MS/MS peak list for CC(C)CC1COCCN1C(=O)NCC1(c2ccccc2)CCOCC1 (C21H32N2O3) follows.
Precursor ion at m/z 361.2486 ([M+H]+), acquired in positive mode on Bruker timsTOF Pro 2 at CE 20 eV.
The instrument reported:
tall, over 30% at m/z 114.0554	144.1387	170.1179	361.2491.
medium, 5 to 30% at m/z 83.0861	88.0400.
short, up to 5% at m/z 187.1443	218.1186.
CCS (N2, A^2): 187.0
